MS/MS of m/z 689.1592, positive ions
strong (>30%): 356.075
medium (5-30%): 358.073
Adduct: [2M+Na]+
Neutral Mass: 333.0846
Formula: C14H17F2NO4S
Instrument: Bruker timsTOF Pro 2
Collision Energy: 40 eV
Ccs: 247.9
